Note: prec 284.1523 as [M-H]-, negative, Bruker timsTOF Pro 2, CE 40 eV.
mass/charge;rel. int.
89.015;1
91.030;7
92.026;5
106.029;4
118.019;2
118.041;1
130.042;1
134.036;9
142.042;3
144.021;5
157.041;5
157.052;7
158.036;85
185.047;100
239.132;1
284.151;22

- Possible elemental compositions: C15H19N5O (+2.2 ppm), C11H24FNO6 (+2.8 ppm), C10H25FN3O3P (-7.6 ppm); 15 CHNOPSFCl formulas within 10 ppm
- Chemical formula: C15H19N5O
- Which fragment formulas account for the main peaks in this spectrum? 185.047 C9H5N4O-, 134.036 C6H4N3O-, 91.030 C5H3N2-
- Compound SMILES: CC1CCCN(C(=O)Nc2ccc(-n3cccn3)nc2)C1
